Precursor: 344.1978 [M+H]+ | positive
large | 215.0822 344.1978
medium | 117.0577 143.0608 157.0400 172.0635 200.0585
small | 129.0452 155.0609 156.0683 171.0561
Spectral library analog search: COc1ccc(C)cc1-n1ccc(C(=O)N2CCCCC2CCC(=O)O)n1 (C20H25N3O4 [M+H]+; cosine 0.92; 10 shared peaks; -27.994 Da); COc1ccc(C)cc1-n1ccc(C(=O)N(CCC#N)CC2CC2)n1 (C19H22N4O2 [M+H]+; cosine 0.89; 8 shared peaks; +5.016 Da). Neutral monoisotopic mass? 343.1896. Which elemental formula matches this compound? C19H25N3O3. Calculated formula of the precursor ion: C19H26N3O3+. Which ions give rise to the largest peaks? 215.0822 C12H11N2O2+, 200.0585 C11H8N2O2+, 143.0608 C9H7N2+. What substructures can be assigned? amide, methoxy, benzene ring, pyrazole. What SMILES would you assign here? CCN(CC1CCOC1)C(=O)c1ccn(-c2cc(C)ccc2OC)n1. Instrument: Bruker timsTOF Pro 2. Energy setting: stepped 20/40/60 eV. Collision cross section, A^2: 182.2.
